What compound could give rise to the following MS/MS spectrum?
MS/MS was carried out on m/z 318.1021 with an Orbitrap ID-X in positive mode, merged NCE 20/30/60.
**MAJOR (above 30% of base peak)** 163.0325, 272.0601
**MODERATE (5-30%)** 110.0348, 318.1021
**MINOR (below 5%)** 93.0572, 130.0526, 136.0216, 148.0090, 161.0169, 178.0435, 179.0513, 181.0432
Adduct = [M+H]+
Neutral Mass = 317.0946
Precursor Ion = C14H16N5O2S+
Fragments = 272.0601 C12H10N5OS+, 163.0325 C8H7N2S+, 110.0348 C4H4N3O+
Neutral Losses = C2H6O (ethanol) to 272.0601
Formula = C14H15N5O2S
Rdbe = 10
Groups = ester, aniline nitrogen, thiophene, pyrazole, pyrimidine
Smiles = c1(-n2ncc(C(=O)OCC)c2N)ncnc2sc(C)c(C)c12
